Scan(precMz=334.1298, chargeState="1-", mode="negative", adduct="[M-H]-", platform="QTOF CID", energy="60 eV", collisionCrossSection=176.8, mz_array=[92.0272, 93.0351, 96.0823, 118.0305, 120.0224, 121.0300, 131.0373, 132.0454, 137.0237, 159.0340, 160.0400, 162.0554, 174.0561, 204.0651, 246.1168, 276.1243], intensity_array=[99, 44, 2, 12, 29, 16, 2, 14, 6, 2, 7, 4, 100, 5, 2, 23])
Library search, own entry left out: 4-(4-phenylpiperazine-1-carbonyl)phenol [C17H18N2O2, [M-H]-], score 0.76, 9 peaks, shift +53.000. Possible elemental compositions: C17H21NO6 (+0.6 ppm), C12H24F3NO4S (-2.2 ppm), C10H19ClFN9O (-4.3 ppm); 50 CHNOPSFCl formulas within 10 ppm. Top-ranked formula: C17H21NO6. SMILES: O=C(O)COc1ccc(C(=O)N2CCOCC2C2CCCO2)cc1.
